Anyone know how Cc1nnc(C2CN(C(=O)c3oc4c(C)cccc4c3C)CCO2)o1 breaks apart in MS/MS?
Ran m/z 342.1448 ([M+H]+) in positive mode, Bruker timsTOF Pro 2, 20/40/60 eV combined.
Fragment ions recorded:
large, 30-100%: 173.0605 [C11H9O2+]
medium, 5-30%: 91.0548; 115.0551 [C9H7+]; 117.0707 [C9H9+]; 168.0777 [C7H10N3O2+]; 216.1026 [C13H14NO2+]; 342.1454 [C18H20N3O4+]
small, 0-5%: 99.0559 [C4H7N2O+]; 128.0625 [C10H8+]; 145.0658 [C10H9O+]; 196.0725 [C8H10N3O3+]
